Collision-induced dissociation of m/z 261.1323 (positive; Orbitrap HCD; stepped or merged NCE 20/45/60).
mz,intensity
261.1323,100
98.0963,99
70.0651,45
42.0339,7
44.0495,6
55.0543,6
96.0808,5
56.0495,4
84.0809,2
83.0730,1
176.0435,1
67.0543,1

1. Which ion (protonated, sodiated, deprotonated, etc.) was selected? [M+H]+
2. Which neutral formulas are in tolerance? C11H15F3N4 (+0.5 ppm), C9H12N10 (+1.5 ppm), C12H20O6 (-3.7 ppm); 5 CHNOPSFCl formulas within 5 ppm
3. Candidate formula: C11H15F3N4
4. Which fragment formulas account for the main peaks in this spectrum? 98.0963 C6H12N+; 70.0651 C4H8N+; 55.0543 C4H7+; 44.0495 C2H6N+; 42.0339 C2H4N+
5. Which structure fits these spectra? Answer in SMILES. CN1CCCC1CNc1nccc(C(F)(F)F)n1
